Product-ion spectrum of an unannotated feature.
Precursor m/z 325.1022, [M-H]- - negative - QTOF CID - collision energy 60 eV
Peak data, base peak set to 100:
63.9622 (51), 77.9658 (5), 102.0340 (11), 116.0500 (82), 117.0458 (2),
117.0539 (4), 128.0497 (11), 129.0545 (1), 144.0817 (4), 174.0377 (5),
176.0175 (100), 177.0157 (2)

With [M-H]- as the ion type, we get M = 325.1022 + 1.0073 = 326.1095.
Q: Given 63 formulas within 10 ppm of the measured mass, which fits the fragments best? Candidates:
C9H20FN6O2PS +1.4 ppm, 96%
C15H19FN2O3S -1.7 ppm, 100%
C18H18N2O2S +1.8 ppm, 97%
C8H16F2N8O2S +3.0 ppm, 99%
Fragment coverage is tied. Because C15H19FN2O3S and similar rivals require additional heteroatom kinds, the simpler C18H18N2O2S is chosen (+1.8 ppm; RDBE 11).
Interpreting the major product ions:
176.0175 C9H6NOS-, loss of C9H11NO
174.0377 C10H8NS-, loss of C8H9NO2
144.0817 C10H10N-, loss of C8H7NO2S
128.0497 C9H6N-, loss of C9H11NO2S
116.0500 C8H6N-, loss of C10H11NO2S
102.0340 C7H4N-, loss of C11H13NO2S
77.9658 NO2S-, loss of C18H17N
63.9622 O2S-, loss of C18H17N2
Confirmed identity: 1-(3-cyanophenyl)-N-(3-methyl-2,3-dihydro-1H-inden-1-yl)methanesulfonamide, C18H18N2O2S, CC1CC(NS(=O)(=O)Cc2cccc(C#N)c2)c2ccccc21
